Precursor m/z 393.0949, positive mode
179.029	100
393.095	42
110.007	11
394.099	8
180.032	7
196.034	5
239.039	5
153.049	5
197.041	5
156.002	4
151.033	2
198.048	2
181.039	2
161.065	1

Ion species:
[M+H]+
State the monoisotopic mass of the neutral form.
392.0874
Possible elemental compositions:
C18H18ClFN4OS (+0.6 ppm), C16H20ClF2N2O3P (+2.1 ppm), C13H20F3O8P (+7.2 ppm), C13H15ClF6N4O (+9.6 ppm); 192 CHNOPSFCl formulas within 10 ppm
Neutral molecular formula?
C18H18ClFN4OS
Q: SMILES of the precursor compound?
Cc1nn(C)c2sc(C(=O)NC3CCN(c4ccc(Cl)c(F)c4)C3)cc12
Which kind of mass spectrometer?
Bruker timsTOF Pro 2
CE:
20/40/60 eV combined
Collision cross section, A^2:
197.0
